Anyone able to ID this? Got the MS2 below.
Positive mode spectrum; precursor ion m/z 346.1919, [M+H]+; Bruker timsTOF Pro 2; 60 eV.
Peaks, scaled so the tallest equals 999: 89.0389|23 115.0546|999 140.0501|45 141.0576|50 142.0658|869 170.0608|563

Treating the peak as [M+H]+ leaves a neutral of 346.1919 - 1.0073 = 345.1846 Da.
Against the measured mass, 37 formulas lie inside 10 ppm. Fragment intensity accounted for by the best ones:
C22H23N3O +1.5 ppm, 100%
C19H24FN3O2 -1.8 ppm, 100%
C20H28NO2P -3.3 ppm, 100%
C21H28ClNO -3.8 ppm, 100%
Result: C22H23N3O (+1.5 ppm, RDBE 13). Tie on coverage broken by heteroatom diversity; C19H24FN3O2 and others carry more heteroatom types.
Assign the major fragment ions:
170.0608 C11H8NO+, loss of C11H16N2
142.0658 C10H8N+, loss of C12H16N2O
141.0576 C10H7N+, loss of C12H17N2O
140.0501 C10H6N+, loss of C12H18N2O
115.0546 C9H7+, loss of C13H17N3O
Here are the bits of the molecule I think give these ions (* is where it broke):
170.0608 *C(=O)c1cccc2ccc(C)nc12
142.0658 *c1cccc2ccc(C)nc12
141.0576 *c1cccc2ccc(C)nc12
140.0501 *c1cccc2ccc(C)nc12
Note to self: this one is Cc1ccc2cccc(C(=O)N3CCC(Cc4ccccn4)CC3)c2n1, C22H23N3O.
